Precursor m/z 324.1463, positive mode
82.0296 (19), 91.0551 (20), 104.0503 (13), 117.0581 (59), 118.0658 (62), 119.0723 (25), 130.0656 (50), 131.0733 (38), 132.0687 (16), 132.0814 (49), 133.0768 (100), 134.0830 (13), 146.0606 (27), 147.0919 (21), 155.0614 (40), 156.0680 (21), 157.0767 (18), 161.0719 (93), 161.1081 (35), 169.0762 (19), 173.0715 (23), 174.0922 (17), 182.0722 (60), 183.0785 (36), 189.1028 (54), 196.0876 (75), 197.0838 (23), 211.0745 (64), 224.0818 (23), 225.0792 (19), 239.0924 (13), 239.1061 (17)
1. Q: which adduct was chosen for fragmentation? [M+H]+
2. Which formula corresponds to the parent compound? C17H17N5O2
3. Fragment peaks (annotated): 189.1028 C11H13N2O+; 161.0719 C9H9N2O+; 155.0614 C10H7N2+; 133.0768 C8H9N2+; 132.0814 C9H10N+; 130.0656 C9H8N+; 118.0658 C8H8N+; 117.0581 C8H7N+
4. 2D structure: C1CC(=O)N(CC)c2ccc(Nc3ncnc4onc(C)c34)cc21
5. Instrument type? Bruker timsTOF Pro 2
6. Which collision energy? 60 eV
7. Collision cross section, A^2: 184.3
